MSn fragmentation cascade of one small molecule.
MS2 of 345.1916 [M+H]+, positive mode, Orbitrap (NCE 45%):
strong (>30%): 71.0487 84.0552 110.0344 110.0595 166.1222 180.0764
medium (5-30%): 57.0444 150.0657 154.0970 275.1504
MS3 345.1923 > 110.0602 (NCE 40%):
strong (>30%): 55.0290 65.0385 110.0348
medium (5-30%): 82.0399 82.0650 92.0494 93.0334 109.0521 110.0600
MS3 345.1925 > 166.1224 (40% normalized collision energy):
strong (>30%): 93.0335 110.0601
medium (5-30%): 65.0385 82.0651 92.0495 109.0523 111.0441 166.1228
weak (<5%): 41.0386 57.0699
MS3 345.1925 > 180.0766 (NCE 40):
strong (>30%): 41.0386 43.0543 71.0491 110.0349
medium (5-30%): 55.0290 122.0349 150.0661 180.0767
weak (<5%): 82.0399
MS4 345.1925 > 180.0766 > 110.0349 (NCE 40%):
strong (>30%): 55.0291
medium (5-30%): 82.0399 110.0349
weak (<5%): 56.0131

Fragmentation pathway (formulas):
C18H25N4O3+ -(C12H17N3O2)-> C6H8NO+
C18H25N4O3+ -(C8H9N3O2)-> C10H16NO+
C18H25N4O3+ -(C10H15NO)-> C8H10N3O2+ -(C4H6O)-> C4H4N3O+
{"formula": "C18H24N4O3", "smiles": "CCCCOc1ccc(NC(=O)Nc2cnn(C3CCOC3)c2)cc1"}
